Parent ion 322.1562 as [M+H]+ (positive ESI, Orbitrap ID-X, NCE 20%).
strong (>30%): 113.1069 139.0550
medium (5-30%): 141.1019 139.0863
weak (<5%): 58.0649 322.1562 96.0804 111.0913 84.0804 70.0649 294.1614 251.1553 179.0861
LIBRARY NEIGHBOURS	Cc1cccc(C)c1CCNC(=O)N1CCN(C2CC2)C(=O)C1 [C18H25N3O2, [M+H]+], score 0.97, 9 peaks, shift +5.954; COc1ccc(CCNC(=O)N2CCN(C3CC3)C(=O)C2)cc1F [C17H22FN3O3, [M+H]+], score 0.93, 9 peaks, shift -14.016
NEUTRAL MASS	321.1489
CANDIDATE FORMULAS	C16H20FN3O3 (+0.2 ppm), C14H22F3N3S (+0.8 ppm), C11H23F4N3OS (-2.7 ppm), C11H20F5N3O2 (+4.2 ppm); 19 CHNOPSFCl formulas within 5 ppm
FORMULA	C16H20FN3O3
FRAGMENTS	141.1019 C7H13N2O+, 139.0550 C8H8FO+, 113.1069 C6H13N2+
SMILES	COc1cc(F)cc(CNC(=O)N2CCN(C3CC3)C(=O)C2)c1
